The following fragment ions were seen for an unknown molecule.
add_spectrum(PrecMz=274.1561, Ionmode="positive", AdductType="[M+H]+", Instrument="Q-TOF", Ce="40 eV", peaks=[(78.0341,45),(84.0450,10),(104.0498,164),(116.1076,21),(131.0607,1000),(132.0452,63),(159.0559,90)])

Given [M+H]+, one obtains M = 274.1561 - 1.0073 = 273.1488 Da.
Neutral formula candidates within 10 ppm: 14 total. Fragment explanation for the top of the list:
C8H19N9S +1.5 ppm, 15%
C15H19N3O2 +4.0 ppm, 100%
C10H17F2N7 -9.2 ppm, 15%
C8H16FN9O +9.7 ppm, 24%
Highest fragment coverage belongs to C15H19N3O2, which deviates by +4.0 ppm and has RDBE 8.
Interpreting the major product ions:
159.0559 C9H7N2O+, loss of C6H13NO
131.0607 C8H7N2+, loss of C7H13NO2
78.0341 C5H4N+, loss of C10H16N2O2
Fragment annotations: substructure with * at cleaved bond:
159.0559 *C(=O)Cc1cnn2ccccc12
131.0607 *Cc1cnn2ccccc12
Compound: CC1CN(C(=O)Cc2cnn3ccccc23)CCCO1; Formula: C15H19N3O2
